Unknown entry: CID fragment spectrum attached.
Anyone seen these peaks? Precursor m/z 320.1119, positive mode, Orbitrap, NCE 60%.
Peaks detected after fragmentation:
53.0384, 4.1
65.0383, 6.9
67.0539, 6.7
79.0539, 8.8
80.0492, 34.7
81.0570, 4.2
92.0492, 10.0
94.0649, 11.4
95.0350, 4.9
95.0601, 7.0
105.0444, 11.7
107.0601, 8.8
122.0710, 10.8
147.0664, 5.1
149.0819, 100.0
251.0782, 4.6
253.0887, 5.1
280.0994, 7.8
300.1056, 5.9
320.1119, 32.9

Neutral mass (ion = [M+H]+): 320.1119 - 1.0073 = 319.1046 Da.
With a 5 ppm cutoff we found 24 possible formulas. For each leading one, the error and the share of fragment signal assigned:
C15H12F3N5 +0.4 ppm, 97%
C10H18FN7S2 -0.9 ppm, 95%
C12H13F4N5O -3.1 ppm, 97%
Candidate C15H12F3N5 preferred (+0.4 ppm, RDBE 11); candidates such as C12H13F4N5O achieve the same coverage only with more heteroatom kinds.
Working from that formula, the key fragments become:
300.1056 C15H12F2N5+, loss of hydrogen fluoride (FH)
280.0994 C15H11FN5+, loss of F2H2
147.0664 C7H7N4+, loss of C8H6F3N
94.0649 C6H8N+, loss of C9H5F3N4
92.0492 C6H6N+, loss of C9H7F3N4
79.0539 C6H7+, loss of C9H6F3N5
Parts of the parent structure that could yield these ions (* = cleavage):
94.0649 *Nc1cccc(*)c1
92.0492 *Nc1cccc(*)c1
79.0539 *c1cccc(*)c1
ID: FC(F)(F)c1cccc(Nc2c3c(nc4ncnn24)CCC3)c1  FORMULA: C15H12F3N5
